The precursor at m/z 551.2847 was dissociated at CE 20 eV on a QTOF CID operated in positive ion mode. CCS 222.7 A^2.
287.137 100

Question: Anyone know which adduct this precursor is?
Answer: [2M+Na]+
Question: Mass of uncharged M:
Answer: 264.1474
Question: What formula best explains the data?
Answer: C14H20N2O3
Question: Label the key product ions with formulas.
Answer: 287.137 C14H20N2NaO3+
Question: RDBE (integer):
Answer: 6
